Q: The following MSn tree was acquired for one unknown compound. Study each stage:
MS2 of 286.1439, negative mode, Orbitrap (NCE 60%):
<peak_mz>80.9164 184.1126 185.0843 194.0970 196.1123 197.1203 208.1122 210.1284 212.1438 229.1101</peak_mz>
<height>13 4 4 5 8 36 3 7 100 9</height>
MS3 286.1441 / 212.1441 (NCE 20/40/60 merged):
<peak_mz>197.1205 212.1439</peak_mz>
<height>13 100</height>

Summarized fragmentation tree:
C17H20NO3-, minus C2H2O3 gives C15H18N-
1. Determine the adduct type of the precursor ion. [M-H]-
2. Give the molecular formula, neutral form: C17H21NO3
3. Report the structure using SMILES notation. CCc1cccc2c3c([nH]c12)C(CC)(CC(=O)O)OCC3
4. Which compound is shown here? etodolac
